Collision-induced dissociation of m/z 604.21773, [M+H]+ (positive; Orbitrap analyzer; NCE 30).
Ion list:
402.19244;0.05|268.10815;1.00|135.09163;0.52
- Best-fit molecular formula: C32H28F3N5O4
- Main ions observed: 402.19244 C23H24N5O2+, 268.10815 C15H14N3O2+, 135.09163 C8H11N2+
- Anyone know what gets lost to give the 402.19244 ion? C9H5F3O2
- Proposed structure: CCOc1ccc(-n2c(C(C)N(Cc3cccnc3)C(=O)Cc3ccc(OC(F)(F)F)cc3)nc3ncccc3c2=O)cc1
